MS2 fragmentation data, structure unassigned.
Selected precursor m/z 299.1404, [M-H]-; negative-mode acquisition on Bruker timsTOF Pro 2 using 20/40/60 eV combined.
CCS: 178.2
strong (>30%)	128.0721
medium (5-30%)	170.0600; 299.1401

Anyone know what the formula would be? C17H20N2O3
Which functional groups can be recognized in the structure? carboxylic acid; amide; benzene ring; indole; piperidine
Resolved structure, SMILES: O=C(O)C1CCCCN1C(=O)CCc1ccc2[nH]ccc2c1
Compound: (2R)-1-[3-(1H-indol-5-yl)propanoyl]piperidine-2-carboxylic acid
